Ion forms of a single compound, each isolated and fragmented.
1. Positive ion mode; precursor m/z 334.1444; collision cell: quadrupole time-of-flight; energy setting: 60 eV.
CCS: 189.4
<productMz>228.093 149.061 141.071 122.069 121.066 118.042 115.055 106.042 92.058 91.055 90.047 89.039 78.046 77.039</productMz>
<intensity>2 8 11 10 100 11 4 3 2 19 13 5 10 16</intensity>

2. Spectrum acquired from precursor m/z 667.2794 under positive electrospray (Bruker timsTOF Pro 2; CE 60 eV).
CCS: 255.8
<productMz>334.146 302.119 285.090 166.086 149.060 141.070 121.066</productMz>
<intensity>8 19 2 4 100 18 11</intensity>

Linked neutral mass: 333.1371 from 334.1444 as [M+H]+, 333.1361 from 667.2794 as [2M+H]+
{"formula": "C21H19NO3", "fragments": "from the [2M+H]+ precursor, 334.146 C21H20NO3+; 302.119 C20H16NO2+; 149.060 C9H9O2+; 141.070 C11H9+; 121.066 C8H9O+", "smiles": "c1ccc2ccc(CC(=O)NCc3ccc(C(=O)OC)cc3)cc2c1", "name": "methyl 4-{[2-(naphthalen-2-yl)acetamido]methyl}benzoate"}
